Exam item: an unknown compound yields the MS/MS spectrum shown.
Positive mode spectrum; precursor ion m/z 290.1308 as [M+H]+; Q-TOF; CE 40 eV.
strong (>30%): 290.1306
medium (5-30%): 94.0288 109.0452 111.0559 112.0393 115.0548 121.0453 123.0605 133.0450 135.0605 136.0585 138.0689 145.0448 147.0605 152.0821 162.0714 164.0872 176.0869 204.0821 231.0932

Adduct [M+H]+ -> M = 290.1308 - 1.0073 = 289.1235 Da
Of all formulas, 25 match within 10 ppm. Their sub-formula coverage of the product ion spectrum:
C12H17F2N3O3 -0.9 ppm, 71%
C15H16FN3O2 +3.0 ppm, 90%
C8H13F2N9O +8.3 ppm, 76%
C12H20FN3O2S -8.7 ppm, 64%
C15H16FN3O2 accounts for the largest share of fragment intensity and is selected (+3.0 ppm, RDBE 9).
MS2 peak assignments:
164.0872 C10H11FN+, loss of C5H6N2O2
152.0821 C7H10N3O+, loss of C8H7FO
135.0605 C9H8F+, loss of C6H9N3O2
109.0452 C7H6F+, loss of C8H11N3O2; fluorobenzyl
94.0288 C5H4NO+, loss of C10H13FN2O
Substructure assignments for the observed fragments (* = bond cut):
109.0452 *C(*)c1ccccc1F
The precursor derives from 6-[2-(2-fluorophenyl)morpholin-4-yl]-2-methylpyrimidin-4-ol (C15H16FN3O2), SMILES Cc1nc(O)cc(N2CCOC(c3ccccc3F)C2)n1.
Stereochemistry: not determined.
